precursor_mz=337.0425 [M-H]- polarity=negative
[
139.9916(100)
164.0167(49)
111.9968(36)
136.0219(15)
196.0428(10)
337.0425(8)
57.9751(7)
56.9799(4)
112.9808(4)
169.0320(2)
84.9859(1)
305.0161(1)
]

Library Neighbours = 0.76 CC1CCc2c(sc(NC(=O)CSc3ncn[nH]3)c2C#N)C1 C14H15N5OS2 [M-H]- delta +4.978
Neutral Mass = 338.0507
Formula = C13H14N4O3S2
Fragments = 196.0428 C9H10NO2S-, 164.0167 C8H6NOS-, 139.9916 C4H2N3OS-, 136.0219 C7H6NS-, 111.9968 C3H2N3S-
Groups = ester; amide; methoxy; thioether; thiophene
Smiles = COC(=O)c1c(NC(=O)CSc2ncn[nH]2)sc2c1CCC2
Instrument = Orbitrap ID-X
Collision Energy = merged NCE 20/30/60
